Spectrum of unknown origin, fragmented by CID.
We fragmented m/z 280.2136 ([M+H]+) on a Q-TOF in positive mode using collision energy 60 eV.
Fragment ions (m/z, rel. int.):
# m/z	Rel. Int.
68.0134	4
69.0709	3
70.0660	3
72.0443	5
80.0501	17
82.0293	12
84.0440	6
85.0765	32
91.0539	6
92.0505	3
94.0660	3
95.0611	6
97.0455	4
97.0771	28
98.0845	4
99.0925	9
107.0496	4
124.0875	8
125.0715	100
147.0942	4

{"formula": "C14H25N5O", "smiles": "n1nn(CCCN)cc1C(=O)NCCCC1CCCC1", "name": "1-(3-aminopropyl)-N-(3-cyclopentylpropyl)-1H-1,2,3-triazole-4-carboxamide"}
